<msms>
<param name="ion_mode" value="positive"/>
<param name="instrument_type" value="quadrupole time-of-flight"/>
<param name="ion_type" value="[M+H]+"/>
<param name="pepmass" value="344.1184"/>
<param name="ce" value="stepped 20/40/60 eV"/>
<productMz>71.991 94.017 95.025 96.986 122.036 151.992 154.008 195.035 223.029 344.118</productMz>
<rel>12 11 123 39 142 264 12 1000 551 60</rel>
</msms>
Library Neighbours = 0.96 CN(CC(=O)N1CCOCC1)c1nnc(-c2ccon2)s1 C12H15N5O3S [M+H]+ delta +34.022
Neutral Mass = 343.1103
Candidate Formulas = C16H17N5O2S (+2.4 ppm), C15H21NO6S (+6.3 ppm), C9H17F3N7O2P (-6.5 ppm), C12H20ClF6NO (-7.7 ppm); 72 CHNOPSFCl formulas within 10 ppm
Formula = C16H17N5O2S
Smiles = CCc1ccccc1NC(=O)CN(C)c1nnc(-c2ccon2)s1
